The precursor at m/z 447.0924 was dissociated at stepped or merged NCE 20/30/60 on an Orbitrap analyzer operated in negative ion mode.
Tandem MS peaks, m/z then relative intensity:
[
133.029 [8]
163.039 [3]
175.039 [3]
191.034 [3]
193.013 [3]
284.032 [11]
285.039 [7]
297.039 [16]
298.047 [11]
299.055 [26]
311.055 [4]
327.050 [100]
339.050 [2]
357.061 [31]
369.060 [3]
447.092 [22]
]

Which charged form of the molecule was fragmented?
[M-H]-
Q: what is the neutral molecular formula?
C21H20O11
Can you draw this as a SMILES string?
O=c1cc(-c2ccc(O)c(O)c2)oc2c(C3OC(CO)C(O)C(O)C3O)c(O)cc(O)c12
Name:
Orientin
